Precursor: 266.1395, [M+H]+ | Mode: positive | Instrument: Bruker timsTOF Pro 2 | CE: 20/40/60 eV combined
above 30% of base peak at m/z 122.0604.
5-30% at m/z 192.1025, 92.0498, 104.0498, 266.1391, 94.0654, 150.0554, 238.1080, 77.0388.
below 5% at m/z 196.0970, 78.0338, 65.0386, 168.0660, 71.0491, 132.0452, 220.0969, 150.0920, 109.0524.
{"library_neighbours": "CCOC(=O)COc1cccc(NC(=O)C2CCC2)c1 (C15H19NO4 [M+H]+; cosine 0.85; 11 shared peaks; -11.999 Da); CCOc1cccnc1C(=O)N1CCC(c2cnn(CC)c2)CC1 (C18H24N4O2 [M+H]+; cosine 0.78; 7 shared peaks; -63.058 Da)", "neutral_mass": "265.1314", "candidate_formulas": "C7H19N7O2S (+0.5 ppm), C11H20FNO5 (-1.2 ppm), C14H19NO4 (+3.1 ppm); 14 CHNOPSFCl formulas within 10 ppm", "formula": "C14H19NO4", "fragments": "238.1080 C12H16NO4+, 192.1025 C11H14NO2+, 150.0554 C8H8NO2+, 122.0604 C7H8NO+, 104.0498 C7H6N+, 94.0654 C6H8N+, 92.0498 C6H6N+, 77.0388 C6H5+", "neutral_losses": "C2H4 (ethylene) to 238.1080", "diagnostic_ions": "77.0388 = phenyl", "rdbe": "6", "groups": "ester; amide; benzene ring", "smiles": "CCOC(=O)COc1cccc(NC(=O)C(C)C)c1"}
